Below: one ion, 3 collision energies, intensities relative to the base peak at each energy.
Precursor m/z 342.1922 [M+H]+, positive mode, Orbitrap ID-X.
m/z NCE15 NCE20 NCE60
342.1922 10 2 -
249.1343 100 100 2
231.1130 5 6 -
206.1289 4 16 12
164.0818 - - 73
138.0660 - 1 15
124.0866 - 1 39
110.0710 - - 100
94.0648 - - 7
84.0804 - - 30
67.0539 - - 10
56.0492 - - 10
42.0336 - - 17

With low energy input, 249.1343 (C12H17N4O2+) is the prominent product ion; with high energy input, 110.0710 (C5H8N3+) is.
Question: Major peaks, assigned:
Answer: 249.1343 C12H17N4O2+; 206.1289 C11H16N3O+; 164.0818 C8H10N3O+; 138.0660 C6H8N3O+; 124.0866 C6H10N3+; 110.0710 C5H8N3+; 84.0804 C5H10N+; 42.0336 C2H4N+
Question: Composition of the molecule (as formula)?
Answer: C18H23N5O2
Question: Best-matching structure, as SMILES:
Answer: CN(C(=O)C1CCCN(C(=O)Nc2ccccc2)C1)c1cnn(C)c1
